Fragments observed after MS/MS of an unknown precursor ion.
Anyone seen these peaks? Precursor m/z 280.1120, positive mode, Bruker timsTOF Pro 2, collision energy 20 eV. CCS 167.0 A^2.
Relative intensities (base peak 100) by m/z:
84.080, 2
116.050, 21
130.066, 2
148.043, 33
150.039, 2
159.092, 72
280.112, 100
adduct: [M+H]+
formula: C13H17N3O2S
groups: secondary amine; nitrile; sulfonamide; benzene ring
smiles: N#Cc1cccc(CNCCN2CCCS2(=O)=O)c1
name: 3-({[2-(1,1-dioxo-1lambda6,2-thiazolidin-2-yl)ethyl]amino}methyl)benzonitrile
